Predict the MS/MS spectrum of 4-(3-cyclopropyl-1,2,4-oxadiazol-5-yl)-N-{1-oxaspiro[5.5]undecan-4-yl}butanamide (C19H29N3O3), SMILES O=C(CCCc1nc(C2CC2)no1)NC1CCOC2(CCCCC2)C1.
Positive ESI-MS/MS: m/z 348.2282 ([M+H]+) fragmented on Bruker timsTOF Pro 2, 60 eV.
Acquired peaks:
137.0711 -> 12 C7H9N2O+;
125.0714 -> 8 C6H9N2O+;
124.0397 -> 9 C6H6NO2+;
121.0407 -> 7 C6H5N2O+;
109.1015 -> 25 C8H13+;
109.0395 -> 3 C5H5N2O+;
107.0855 -> 54 C8H11+;
107.0593 -> 13 C6H7N2+;
97.0762 -> 7 C5H9N2+;
97.0654 -> 10 C6H9O+;
96.0450 -> 19 C5H6NO+;
95.0864 -> 6 C7H11+;
93.0700 -> 89 C7H9+;
91.0543 -> 100 C7H7+;
83.0612 -> 91 C4H7N2+;
81.0700 -> 49 C6H9+;
80.0503 -> 17 C5H6N+;
79.0541 -> 63 C6H7+;
77.0387 -> 85 C6H5+
